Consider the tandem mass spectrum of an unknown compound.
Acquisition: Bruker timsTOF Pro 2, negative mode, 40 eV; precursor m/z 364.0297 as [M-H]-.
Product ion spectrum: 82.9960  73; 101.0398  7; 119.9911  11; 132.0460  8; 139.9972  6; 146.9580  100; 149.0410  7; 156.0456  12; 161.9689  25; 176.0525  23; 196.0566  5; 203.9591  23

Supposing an [M-H]- ion, M works out to 364.0297 + 1.0073 = 365.0370 Da.
Note: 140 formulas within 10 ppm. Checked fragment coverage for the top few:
C11H11Cl2F2N7O -0.1 ppm, 100%
C10H11ClF2N7O2P +0.4 ppm, 100%
C14H14F3NO3S2 +0.7 ppm, 98%
C12H11N7O3S2 +1.4 ppm, 100%
Both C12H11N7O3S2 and C14H14F3NO3S2 rationalize the MS/MS pattern to the same extent, and the correct formula is C14H14F3NO3S2 (+0.7 ppm, RDBE 7).
Main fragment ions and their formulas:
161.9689 C4H4NO2S2-, loss of C10H9F3O
149.0410 C9H6FO-, loss of C5H7F2NO2S2
146.9580 C4H3O2S2-, loss of C10H10F3NO
132.0460 C8H6NO-, loss of C6H7F3O2S2
101.0398 C8H5-, loss of C6H8F3NO3S2
82.9960 C4H3S-, loss of C10H10F3NO3S
The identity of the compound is Cc1ccc(CNS(=O)(=O)c2ccsc2)c(OCC(F)(F)F)c1, formula C14H14F3NO3S2.
